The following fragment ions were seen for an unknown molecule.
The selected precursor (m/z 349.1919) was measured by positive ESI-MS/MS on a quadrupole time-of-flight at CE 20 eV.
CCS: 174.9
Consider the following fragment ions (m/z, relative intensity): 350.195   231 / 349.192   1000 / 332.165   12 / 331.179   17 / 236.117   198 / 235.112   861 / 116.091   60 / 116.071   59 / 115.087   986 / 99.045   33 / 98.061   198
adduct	[M+H]+
formula	C22H24N2O2
name	4-(9H-fluoren-3-yl)-N-(6-oxopiperidin-3-yl)butanamide
smiles	C(CCC(=O)NC1CCC(=O)NC1)c1ccc2c(c1)-c1ccccc1C2
